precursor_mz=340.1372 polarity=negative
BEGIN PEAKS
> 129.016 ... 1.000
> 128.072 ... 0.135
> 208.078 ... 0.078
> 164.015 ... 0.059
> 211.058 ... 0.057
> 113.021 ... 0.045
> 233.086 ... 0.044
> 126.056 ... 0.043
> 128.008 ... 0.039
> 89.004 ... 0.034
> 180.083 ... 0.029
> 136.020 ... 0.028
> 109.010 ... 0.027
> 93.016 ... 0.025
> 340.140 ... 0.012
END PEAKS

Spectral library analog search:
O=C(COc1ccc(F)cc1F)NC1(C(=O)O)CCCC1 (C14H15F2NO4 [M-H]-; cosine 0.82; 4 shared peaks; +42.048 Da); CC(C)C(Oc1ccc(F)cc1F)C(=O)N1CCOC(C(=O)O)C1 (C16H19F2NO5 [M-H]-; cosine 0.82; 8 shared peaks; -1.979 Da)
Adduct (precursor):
[M-H]-
If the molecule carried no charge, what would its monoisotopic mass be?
341.1439
Possible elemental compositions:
C17H21F2NO4 (+1.8 ppm), C12H25ClFN5OS (-2.2 ppm), C14H21FN5O2P (+8.2 ppm), C16H23NO7 (-8.7 ppm); 48 CHNOPSFCl formulas within 10 ppm
So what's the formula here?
C17H21F2NO4
Molecular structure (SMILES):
CC(C)C(Oc1ccc(F)cc1F)C(=O)N1CCC(C(=O)O)CC1
Structure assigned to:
1-[2-(2,4-difluorophenoxy)-3-methylbutanoyl]piperidine-4-carboxylic acid
Instrument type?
Bruker timsTOF Pro 2
CE:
40 eV
CCS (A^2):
181.4
